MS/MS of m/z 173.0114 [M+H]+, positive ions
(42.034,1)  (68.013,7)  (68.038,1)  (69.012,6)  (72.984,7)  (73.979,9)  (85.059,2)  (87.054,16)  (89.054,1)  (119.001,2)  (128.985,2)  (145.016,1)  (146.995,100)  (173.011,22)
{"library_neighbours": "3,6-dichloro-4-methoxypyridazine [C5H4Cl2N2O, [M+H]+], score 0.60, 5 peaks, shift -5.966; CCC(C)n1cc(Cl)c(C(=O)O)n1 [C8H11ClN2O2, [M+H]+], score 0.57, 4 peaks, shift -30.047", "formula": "C6H5ClN2O2", "precursor_ion": "C6H6ClN2O2+", "fragments": "146.995 C4H4ClN2O2+", "class": "Ethers", "smiles": "Clc1cc2c(nn1)OCCO2", "instrument": "Orbitrap ID-X", "collision_energy": "45% (normalized)"}
